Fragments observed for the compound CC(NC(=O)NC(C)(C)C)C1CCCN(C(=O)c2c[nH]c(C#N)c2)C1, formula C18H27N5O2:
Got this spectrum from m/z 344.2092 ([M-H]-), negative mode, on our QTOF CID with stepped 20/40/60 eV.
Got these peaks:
90.023  7, 91.031  4, 118.018  8
146.036  7, 160.052  9, 200.083  12
228.115  22, 245.141  72, 271.121  45
344.209  100
Collision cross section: 182.6
